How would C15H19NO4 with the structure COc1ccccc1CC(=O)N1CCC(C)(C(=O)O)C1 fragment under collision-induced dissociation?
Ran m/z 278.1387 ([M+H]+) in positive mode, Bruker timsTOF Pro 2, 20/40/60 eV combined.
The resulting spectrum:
peak_mz I assignment
130.087 100 C6H12NO2+
278.139 99 C15H20NO4+
91.055 95 C7H7+
121.065 72 C8H9O+
84.081 32 C5H10N+
112.076 23 C6H10NO+
93.070 8 C7H9+
CCS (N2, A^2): 161.3
